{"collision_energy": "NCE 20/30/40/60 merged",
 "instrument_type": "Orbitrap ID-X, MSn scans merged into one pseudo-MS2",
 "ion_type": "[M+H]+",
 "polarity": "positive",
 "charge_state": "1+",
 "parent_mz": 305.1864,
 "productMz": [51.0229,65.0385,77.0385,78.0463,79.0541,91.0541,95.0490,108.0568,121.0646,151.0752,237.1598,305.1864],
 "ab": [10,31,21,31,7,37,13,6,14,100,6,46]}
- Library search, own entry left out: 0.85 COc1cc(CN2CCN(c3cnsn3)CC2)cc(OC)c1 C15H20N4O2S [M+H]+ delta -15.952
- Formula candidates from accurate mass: C10H24N8OS (-0.8 ppm), C17H24N2O3 (+1.4 ppm), C15H29O4P (-4.0 ppm), C12H25ClN6O (+4.2 ppm), C11H25N6O2P (+4.8 ppm); 8 CHNOPSFCl formulas within 5 ppm
- Provide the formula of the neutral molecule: C17H24N2O3
- Characteristic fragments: 91.0541 = benzyl/tropylium, 77.0385 = phenyl
- Which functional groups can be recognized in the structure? amide; methoxy; tertiary amine; benzene ring; piperazine
- Putative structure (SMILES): COc1cc(CN2CCN(C(=O)C3CC3)CC2)cc(OC)c1
- Name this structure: 1-cyclopropanecarbonyl-4-[(3,5-dimethoxyphenyl)methyl]piperazine
